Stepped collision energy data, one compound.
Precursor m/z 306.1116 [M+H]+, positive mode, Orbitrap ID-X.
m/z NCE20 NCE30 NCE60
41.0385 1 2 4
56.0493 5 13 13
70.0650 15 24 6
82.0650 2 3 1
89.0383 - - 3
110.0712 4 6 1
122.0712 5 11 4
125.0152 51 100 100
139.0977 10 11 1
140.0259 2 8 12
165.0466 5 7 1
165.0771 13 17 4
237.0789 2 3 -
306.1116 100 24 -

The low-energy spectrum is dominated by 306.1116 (C14H17ClN5O+), the high-energy spectrum by 125.0152 (C7H6Cl+).
Question: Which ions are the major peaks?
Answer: 165.0771 C7H9N4O+; 140.0259 C7H7ClN+; 139.0977 C6H11N4+; 125.0152 C7H6Cl+; 122.0712 C6H8N3+; 70.0650 C4H8N+; 56.0493 C3H6N+
Question: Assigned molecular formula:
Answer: C14H16ClN5O
Question: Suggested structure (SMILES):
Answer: O=C(NCc1ccc(Cl)cc1)N1CC(Cn2ccnn2)C1
